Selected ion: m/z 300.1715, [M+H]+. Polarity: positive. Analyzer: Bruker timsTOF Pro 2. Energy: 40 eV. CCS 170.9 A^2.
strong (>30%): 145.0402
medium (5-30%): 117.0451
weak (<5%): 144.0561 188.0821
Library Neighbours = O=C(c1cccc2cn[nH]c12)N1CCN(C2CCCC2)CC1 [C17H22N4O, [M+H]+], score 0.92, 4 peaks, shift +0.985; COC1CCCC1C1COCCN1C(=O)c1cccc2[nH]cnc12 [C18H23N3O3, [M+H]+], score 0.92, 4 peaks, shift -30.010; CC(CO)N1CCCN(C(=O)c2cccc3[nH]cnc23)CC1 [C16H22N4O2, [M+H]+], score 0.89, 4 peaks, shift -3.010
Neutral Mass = 299.1634
Candidate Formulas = C14H22FN3O3 (-1.0 ppm), C17H21N3O2 (+2.8 ppm), C14H25ClF3N (+4.9 ppm), C12H22ClN7 (+5.7 ppm), C13H27ClFNO3 (-7.1 ppm); 21 CHNOPSFCl formulas within 10 ppm
Formula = C17H21N3O2
Precursor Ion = C17H22N3O2+
Smiles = O=C(c1cccc2[nH]cnc12)N1CCOCC2(CCCC2)C1
